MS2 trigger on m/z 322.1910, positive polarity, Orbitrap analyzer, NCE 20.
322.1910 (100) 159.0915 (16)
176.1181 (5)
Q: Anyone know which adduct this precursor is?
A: [M+H]+
Q: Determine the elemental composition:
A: C20H23N3O
Q: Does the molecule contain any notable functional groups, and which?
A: amide; benzene ring; pyridine; imidazole
Q: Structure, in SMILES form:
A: Cc1cccn2cc(CCNC(=O)CCCc3ccccc3)nc12
